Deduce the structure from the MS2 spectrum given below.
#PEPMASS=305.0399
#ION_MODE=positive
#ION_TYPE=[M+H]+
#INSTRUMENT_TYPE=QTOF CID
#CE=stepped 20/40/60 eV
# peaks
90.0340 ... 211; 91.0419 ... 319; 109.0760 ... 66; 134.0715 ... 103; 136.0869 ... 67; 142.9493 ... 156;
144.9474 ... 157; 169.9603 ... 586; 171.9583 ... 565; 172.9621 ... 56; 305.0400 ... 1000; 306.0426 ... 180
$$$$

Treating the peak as [M+H]+ leaves a neutral of 305.0399 - 1.0073 = 304.0326 Da.
Allowing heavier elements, C13H13BrN4 fits at +0.9 ppm (RDBE 9).
Given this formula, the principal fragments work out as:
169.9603 C6H5BrN+, loss of C7H9N3
136.0869 C7H10N3+, loss of C6H4BrN
134.0715 C7H8N3+, loss of C6H6BrN
109.0760 C6H9N2+, loss of C7H5BrN2
91.0419 C6H5N+, loss of C7H9BrN3
90.0340 C6H4N+, loss of C7H10BrN3
Annotation: Brc1cncc(CNc2ncnc3c2CCC3)c1, C13H13BrN4
